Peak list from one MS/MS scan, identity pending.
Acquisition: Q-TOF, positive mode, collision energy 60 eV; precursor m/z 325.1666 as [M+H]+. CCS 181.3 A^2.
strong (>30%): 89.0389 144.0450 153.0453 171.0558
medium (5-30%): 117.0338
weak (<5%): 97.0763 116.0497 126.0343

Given [M+H]+, one obtains M = 325.1666 - 1.0073 = 324.1593 Da.
Tolerance 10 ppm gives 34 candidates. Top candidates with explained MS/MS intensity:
C9H22FN8O2P +1.8 ppm, 78%
C18H20N4O2 +2.2 ppm, 100%
C11H17FN10O +6.9 ppm, 75%
Assigned: C18H20N4O2; ppm error +2.2; rings + double bonds 11.
How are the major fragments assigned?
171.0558 C10H7N2O+, loss of C8H14N2O
153.0453 C10H5N2+, loss of C8H16N2O2
144.0450 C9H6NO+, loss of C9H15N3O
126.0343 C9H4N+, loss of C9H17N3O2
97.0763 C5H9N2+, loss of C13H12N2O2
These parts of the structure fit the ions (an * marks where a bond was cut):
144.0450 *c1cc2ccccc2c(=O)[nH]1
97.0763 *n1nc(C)cc1C
Result: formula C18H20N4O2, SMILES Cc1cc(C)n(CC(C)NC(=O)c2cc3ccccc3c(=O)[nH]2)n1
